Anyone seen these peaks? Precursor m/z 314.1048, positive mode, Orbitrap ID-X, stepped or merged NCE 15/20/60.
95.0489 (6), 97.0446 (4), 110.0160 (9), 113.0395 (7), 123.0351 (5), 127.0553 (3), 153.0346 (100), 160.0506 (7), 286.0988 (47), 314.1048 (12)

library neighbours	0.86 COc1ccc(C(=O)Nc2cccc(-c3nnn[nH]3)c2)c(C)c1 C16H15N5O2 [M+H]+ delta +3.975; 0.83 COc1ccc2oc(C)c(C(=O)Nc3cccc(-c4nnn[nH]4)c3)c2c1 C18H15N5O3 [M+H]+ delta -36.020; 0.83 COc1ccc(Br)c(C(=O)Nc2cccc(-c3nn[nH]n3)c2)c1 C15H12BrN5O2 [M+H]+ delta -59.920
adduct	[M+H]+
neutral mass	313.0975
candidate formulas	C15H12FN5O2 (+0.1 ppm), C9H17ClF5N3O (-1.6 ppm), C18H11N5O (+3.7 ppm); 21 CHNOPSFCl formulas within 5 ppm
formula	C15H12FN5O2
precursor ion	C15H13FN5O2+
fragments	153.0346 C8H6FO2+; 127.0553 C7H8FO+; 113.0395 C6H6FO+; 110.0160 C6H3FO+; 97.0446 C6H6F+
groups	amide; methoxy; benzene ring; aryl fluoride
smiles	COc1ccc(C(=O)Nc2cccc(-c3nn[nH]n3)c2)c(F)c1
